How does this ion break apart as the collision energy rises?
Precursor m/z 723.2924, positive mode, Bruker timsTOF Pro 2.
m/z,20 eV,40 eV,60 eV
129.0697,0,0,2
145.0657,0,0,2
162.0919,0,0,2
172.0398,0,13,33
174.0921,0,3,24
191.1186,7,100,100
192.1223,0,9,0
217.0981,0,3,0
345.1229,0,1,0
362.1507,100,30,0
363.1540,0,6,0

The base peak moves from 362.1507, C21H20N3O3+, at the lowest energy to 191.1186, C11H15N2O+, at the highest.
The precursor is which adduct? [2M+H]+. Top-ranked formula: C21H19N3O3. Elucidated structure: c1cccc(C2CN(C(=O)c3c[nH]c(=O)c4ccccc34)CC2C(N)=O)c1.
